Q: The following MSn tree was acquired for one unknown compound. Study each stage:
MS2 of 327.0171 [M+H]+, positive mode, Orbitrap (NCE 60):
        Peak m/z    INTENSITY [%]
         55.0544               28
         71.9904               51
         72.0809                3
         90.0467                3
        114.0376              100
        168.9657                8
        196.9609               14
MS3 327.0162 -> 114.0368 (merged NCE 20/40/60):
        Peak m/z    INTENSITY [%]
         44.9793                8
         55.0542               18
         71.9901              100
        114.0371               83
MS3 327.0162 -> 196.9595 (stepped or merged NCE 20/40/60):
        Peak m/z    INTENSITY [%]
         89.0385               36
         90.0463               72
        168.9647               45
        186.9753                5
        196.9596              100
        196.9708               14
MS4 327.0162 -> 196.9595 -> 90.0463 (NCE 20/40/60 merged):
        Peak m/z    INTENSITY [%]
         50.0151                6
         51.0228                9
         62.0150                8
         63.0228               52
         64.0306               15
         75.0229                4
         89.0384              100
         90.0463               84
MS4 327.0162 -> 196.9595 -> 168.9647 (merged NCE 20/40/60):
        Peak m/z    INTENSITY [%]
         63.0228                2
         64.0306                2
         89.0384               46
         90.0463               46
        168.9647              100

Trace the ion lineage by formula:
C13H16BrN2OS+ -(C8H8BrNO)-> C5H8NS+
C13H16BrN2OS+ -(C5H10N2S)-> C8H6BrO+ -(CBrO)-> C7H6+
C13H16BrN2OS+ -(C5H10N2S)-> C8H6BrO+ -(CO)-> C7H6Br+
1. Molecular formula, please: C13H15BrN2OS
2. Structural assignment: C1CCN(C(=S)NC(=O)c2ccc(C)c(Br)c2)C1
